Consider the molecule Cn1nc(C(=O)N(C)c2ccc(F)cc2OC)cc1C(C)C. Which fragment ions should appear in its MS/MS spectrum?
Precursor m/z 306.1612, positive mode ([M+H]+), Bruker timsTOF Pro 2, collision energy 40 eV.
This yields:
[108.0684, 3%] [C6H8N2+] [136.0637, 7%] [C7H8N2O+] [151.0872, 100%]
Ion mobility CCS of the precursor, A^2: 166.1
